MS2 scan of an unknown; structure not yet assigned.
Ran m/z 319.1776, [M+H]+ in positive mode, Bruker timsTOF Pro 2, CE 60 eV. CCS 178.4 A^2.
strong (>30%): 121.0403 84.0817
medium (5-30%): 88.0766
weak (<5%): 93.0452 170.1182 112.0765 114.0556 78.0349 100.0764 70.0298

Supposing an [M+H]+ ion, M works out to 319.1776 - 1.0073 = 318.1703 Da.
Only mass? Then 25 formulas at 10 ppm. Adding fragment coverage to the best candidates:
C13H23FN4O4 0.0 ppm, 100%
C9H22N10OS +1.4 ppm, 98%
C16H22N4O3 +3.6 ppm, 100%
C10H23N8O2P +6.8 ppm, 100%
C9H19FN10O2 +8.4 ppm, 100%
Result: C16H22N4O3 (+3.6 ppm, RDBE 8). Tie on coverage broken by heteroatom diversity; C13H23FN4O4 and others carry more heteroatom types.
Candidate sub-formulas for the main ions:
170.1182 C9H16NO2+, loss of C7H7N3O
121.0403 C6H5N2O+, loss of C10H18N2O2
93.0452 C5H5N2+, loss of C11H18N2O3
88.0766 C4H10NO+, loss of C12H13N3O2
84.0817 C5H10N+, loss of C11H13N3O3; tetrahydropyridinium (piperidine type)
So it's O=C(Nc1ccncc1)N1CCCC(C(=O)N2CCOCC2)C1, which fits C16H22N4O3.
